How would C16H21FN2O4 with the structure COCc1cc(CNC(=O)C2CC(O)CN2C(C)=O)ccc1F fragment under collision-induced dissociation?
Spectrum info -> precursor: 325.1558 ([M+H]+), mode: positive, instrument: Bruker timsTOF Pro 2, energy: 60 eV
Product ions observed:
INTENSE (> 30 %): m/z 68.0494 86.0599 123.0607
MODERATE (5–30 %): m/z 77.0383 103.0543 122.0524 138.0720
FAINT (≤ 5 %): m/z 91.0543 97.0452 109.0444 121.0453 131.0865
Collision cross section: 167.5
